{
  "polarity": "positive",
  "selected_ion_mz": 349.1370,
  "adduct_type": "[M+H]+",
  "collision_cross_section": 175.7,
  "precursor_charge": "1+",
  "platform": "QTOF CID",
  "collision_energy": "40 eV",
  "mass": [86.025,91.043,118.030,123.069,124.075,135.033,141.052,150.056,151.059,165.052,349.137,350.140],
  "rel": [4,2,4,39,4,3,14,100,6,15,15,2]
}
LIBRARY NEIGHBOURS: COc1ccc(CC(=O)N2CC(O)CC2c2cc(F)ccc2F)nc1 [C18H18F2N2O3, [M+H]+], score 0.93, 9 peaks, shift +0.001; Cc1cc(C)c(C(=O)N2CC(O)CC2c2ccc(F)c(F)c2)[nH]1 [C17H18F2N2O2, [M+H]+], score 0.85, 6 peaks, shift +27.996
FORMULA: C18H18F2N2O3
FRAGMENTS: 165.052 C10H7F2+; 141.052 C8H7F2+; 86.025 C3H4NO2+
GROUPS: amide; alcohol; methoxy; benzene ring; pyridine; pyrrolidine; aryl fluoride
SMILES: COc1ccc(CC(=O)N2CC(O)CC2c2ccc(F)c(F)c2)nc1
NAME: 1-[2-(3,4-difluorophenyl)-4-hydroxypyrrolidin-1-yl]-2-(5-methoxypyridin-2-yl)ethan-1-one
